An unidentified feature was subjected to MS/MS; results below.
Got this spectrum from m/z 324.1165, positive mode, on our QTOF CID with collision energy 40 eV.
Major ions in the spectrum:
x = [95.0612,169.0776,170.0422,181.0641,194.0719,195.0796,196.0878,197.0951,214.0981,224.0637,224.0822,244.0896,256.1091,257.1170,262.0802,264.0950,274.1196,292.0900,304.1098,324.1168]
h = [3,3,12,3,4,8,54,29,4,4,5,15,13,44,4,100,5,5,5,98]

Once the [M+H]+ adduct is accounted for, M = 324.1165 - 1.0073 = 323.1092 Da.
Accurate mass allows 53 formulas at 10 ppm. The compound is C15H15F2N3O3 (+3.3 ppm, 9 rings plus double bonds).
Major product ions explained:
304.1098 C15H15FN3O3+, loss of hydrogen fluoride (FH)
292.0900 C14H12F2N3O2+, loss of methanol (CH4O)
274.1196 C14H16N3O3+, loss of CF2
264.0950 C13H12F2N3O+, loss of C2H4O2
262.0802 C13H10F2N3O+, loss of C2H6O2
224.0822 C13H10N3O+, loss of C2H6F2O2
224.0637 C10H8F2N3O+, loss of C5H8O2
What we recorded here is methyl 3-[3-(difluoromethoxy)phenyl]-5H,6H,7H,8H-[1,2,4]triazolo[4,3-a]pyridine-7-carboxylate, with formula C15H15F2N3O3 and SMILES O(C)C(=O)C1CCn2c(nnc2-c2cccc(OC(F)F)c2)C1.
